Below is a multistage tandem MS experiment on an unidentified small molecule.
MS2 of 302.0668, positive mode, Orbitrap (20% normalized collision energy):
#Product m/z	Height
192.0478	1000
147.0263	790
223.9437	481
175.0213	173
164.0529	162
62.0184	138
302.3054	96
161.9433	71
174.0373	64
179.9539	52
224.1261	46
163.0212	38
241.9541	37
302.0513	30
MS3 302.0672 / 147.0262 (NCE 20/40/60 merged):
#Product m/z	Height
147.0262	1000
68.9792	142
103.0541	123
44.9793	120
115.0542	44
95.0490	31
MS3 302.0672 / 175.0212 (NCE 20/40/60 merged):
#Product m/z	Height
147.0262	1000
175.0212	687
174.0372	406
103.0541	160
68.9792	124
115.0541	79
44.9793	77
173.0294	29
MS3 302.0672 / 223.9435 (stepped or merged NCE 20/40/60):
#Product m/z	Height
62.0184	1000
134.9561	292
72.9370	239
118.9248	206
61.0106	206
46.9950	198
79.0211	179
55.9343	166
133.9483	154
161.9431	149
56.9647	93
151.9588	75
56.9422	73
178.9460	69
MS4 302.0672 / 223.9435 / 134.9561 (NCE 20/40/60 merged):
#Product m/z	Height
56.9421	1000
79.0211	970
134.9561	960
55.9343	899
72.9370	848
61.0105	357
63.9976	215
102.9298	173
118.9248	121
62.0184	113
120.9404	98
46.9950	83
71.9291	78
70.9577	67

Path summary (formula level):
C16H16NOS2+, minus C7H9NOS gives C9H7S+
C16H16NOS2+, minus C6H9NS gives C10H7OS+
1. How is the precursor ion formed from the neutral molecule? [M+H]+
2. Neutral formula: C16H15NOS2
3. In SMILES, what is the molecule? S(c1ccccc1)C1(Sc2ccccc2)CCNC1=O
4. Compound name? 3,3-bis(phenylsulfanyl)-2-pyrrolidinone
